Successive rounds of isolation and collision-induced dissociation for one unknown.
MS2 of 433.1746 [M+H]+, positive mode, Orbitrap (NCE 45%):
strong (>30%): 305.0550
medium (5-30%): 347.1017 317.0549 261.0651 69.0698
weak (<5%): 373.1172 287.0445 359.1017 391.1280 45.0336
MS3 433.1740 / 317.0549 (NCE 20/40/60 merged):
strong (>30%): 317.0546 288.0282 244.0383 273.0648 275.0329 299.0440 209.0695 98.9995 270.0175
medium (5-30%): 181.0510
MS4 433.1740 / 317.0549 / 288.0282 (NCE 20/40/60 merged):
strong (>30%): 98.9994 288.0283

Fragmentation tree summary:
C20H26ClN6O3+, minus C7H16O gives C13H10ClN6O2+, minus CH3N gives C12H7ClN5O2+
Proposed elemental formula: C20H25ClN6O3. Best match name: Purvalanol B. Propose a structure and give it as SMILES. CC(C)C(CO)Nc1nc(Nc2ccc(C(=O)O)c(Cl)c2)c2ncn(C(C)C)c2n1.
